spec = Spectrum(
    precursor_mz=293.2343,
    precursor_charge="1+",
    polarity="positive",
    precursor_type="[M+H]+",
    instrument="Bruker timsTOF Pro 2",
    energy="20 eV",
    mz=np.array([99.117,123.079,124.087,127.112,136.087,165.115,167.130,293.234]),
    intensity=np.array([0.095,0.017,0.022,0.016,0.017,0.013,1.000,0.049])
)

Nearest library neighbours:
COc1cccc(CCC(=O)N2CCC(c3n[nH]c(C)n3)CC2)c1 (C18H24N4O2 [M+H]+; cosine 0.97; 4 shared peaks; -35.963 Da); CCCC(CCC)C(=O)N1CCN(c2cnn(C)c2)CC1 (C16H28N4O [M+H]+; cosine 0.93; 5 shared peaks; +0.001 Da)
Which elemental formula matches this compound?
C16H28N4O
Exercise: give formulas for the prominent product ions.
167.130 C8H15N4+; 99.117 C7H15+
Enter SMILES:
CCCC(C(=O)N1CCN(c2cnn(C)c2)CC1)C(C)C
